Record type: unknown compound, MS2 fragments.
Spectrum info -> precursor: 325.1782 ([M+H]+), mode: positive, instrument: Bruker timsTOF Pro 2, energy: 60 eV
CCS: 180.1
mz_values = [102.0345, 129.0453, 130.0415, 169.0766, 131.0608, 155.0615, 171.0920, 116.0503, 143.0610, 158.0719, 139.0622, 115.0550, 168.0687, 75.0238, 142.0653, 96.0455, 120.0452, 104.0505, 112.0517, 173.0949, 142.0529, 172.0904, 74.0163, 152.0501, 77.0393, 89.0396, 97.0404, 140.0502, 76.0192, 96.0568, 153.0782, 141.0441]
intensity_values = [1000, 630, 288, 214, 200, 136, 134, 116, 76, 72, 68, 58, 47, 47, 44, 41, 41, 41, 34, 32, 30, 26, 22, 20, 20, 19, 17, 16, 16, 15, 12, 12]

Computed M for [M+H]+: 325.1782 - 1.0073 = 324.1709
With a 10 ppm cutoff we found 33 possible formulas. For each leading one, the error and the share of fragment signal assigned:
C14H21FN6O2 -0.2 ppm, 89%
C15H25N4O2P -1.8 ppm, 89%
C17H20N6O +3.3 ppm, 100%
C14H24N6OS -7.1 ppm, 87%
Fragments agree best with C17H20N6O, which has 11 rings plus double bonds and a +3.3 ppm error.
Assigned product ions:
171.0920 C11H11N2+, loss of C6H10N4O
169.0766 C11H9N2+, loss of C6H12N4O
155.0615 C10H7N2+, loss of C7H14N4O
131.0608 C8H7N2+, loss of C9H14N4O
130.0415 C7H4N3+, loss of C10H17N3O
129.0453 C8H5N2+, loss of C9H16N4O
102.0345 C7H4N+, loss of C10H17N5O
Pieces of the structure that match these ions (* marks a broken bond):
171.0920 *C1CCN(c2ccc(C#N)cc2)C1
169.0766 *C1CCN(c2ccc(C#N)cc2)C1
155.0615 *CCN(C*)c1ccc(C#N)cc1
102.0345 *c1ccc(C#N)cc1
Structure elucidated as CN(Cc1cc(=O)[nH]c(N)n1)C1CCN(c2ccc(C#N)cc2)C1; its formula is C17H20N6O.
